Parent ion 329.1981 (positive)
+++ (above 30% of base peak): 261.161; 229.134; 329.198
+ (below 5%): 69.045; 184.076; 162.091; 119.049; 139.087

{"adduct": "[M+H]+", "formula": "C18H24N4O2", "precursor_ion": "C18H25N4O2+", "groups": "amide, methoxy, tertiary amine, benzene ring, pyrrolidine, imidazole", "smiles": "COC1CC(c2ncc[nH]2)N(Cc2cccc(C(=O)N(C)C)c2)C1", "instrument": "Bruker timsTOF Pro 2", "collision_energy": "20 eV", "ccs": "174.5"}
